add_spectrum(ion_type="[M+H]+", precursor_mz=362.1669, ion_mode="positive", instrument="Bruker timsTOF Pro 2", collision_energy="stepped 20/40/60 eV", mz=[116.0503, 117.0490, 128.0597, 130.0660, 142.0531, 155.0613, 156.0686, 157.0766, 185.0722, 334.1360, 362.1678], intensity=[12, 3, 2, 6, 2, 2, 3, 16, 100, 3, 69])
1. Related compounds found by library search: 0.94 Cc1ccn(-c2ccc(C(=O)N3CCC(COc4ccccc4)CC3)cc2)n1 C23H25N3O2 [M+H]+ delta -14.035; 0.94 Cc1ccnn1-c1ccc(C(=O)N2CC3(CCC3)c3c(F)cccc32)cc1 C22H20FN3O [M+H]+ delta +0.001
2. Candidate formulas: C14H22ClF2N7 (+0.8 ppm), C22H20FN3O (+1.6 ppm), C10H23F3N7O2P (-1.9 ppm), C11H29Cl2N7S (+3.9 ppm), C14H24F5N3S (-4.1 ppm); 65 CHNOPSFCl formulas within 10 ppm
3. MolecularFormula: C22H20FN3O
4. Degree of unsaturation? 14
5. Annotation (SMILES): Cc1ccn(-c2ccc(C(=O)N3CC4(CCC4)c4c(F)cccc43)cc2)n1
